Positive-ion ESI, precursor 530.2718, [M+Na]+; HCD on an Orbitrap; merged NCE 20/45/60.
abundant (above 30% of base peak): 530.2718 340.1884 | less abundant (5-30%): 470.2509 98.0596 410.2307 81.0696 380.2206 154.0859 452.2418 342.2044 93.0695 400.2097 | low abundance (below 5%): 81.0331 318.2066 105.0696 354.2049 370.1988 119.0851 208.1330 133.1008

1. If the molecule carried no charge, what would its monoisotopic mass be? 507.2832
2. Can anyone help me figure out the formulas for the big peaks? 470.2509 C25H37NNaO6+; 452.2418 C25H35NNaO5+; 410.2307 C23H33NNaO4+; 342.2044 C19H29NNaO3+; 340.1884 C19H27NNaO3+; 154.0859 C8H12NO2+; 98.0596 C5H8NO+; 81.0696 C6H9+
3. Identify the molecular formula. C27H41NO8
4. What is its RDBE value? 8
5. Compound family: Lipids and lipid-like molecules / Fatty Acyls
6. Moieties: ester, amide, alcohol, epoxide
7. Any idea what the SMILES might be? CC(=O)OC(C)C=CC(=O)NC1CC(C)C(CC=C(C)C=CC2OC(C)(O)CC3(CO3)C2O)OC1C
